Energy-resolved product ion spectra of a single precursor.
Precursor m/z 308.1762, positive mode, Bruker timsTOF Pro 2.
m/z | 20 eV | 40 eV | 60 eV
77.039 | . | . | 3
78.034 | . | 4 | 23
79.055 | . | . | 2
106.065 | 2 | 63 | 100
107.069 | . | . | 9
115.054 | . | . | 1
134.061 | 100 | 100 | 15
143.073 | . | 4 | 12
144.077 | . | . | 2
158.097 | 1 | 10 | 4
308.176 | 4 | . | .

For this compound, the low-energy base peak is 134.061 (C8H8NO+) and the high-energy base peak is 106.065 (C7H8N+).
adduct: [M+H]+
formula: C19H21N3O
smiles: c12cccc(C)c1[nH]cc2CCNC(=O)CCc1ccccn1
